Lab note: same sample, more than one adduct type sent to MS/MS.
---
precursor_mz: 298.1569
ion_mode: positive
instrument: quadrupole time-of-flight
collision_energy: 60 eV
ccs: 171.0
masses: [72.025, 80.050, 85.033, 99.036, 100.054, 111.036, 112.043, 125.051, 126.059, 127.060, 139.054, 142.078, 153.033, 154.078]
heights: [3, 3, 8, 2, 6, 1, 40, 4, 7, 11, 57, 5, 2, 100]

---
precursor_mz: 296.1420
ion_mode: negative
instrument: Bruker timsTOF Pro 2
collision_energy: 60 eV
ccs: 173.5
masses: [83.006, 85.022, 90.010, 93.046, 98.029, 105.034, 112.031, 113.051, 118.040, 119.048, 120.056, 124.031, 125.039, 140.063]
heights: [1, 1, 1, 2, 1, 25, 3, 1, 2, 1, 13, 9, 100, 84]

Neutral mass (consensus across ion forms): 297.1496 from 298.1569 as [M+H]+, 297.1493 from 296.1420 as [M-H]-
formula: C14H20FN3O3
fragments: from the [M-H]- precursor, 140.063 C6H7FN3-; 124.031 C5H3FN3-; 120.056 C6H6N3-; 105.034 C7H5O-
name: 3-[(6-ethyl-5-fluoropyrimidin-4-yl)amino]-2-(oxan-4-yl)propanoic acid
smiles: CCc1ncnc(NCC(C(=O)O)C2CCOCC2)c1F
